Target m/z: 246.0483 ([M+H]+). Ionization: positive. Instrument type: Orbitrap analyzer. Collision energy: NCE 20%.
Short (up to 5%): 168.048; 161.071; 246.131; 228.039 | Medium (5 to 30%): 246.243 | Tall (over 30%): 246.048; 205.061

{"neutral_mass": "245.0412", "candidate_formulas": "C9H6F3N3O2 (-0.8 ppm), C8H17Cl2NOS (+1.0 ppm), C10H10F2NO2P (-2.8 ppm); 11 CHNOPSFCl formulas within 5 ppm", "formula": "C9H6F3N3O2", "rdbe": "7", "smiles": "O=C(O)c1cc2nc(C)cc(C(F)(F)F)n2n1"}
